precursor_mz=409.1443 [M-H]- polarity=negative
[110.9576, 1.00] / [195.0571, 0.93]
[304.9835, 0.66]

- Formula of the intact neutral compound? C22H23ClN4O2
- Deduced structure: c1cn(-c2ncccc2CNC(=O)C2(c3ccccc3Cl)CCOCC2)c(C)n1
- Instrument: Orbitrap ID-X
- CE: 20% (normalized)
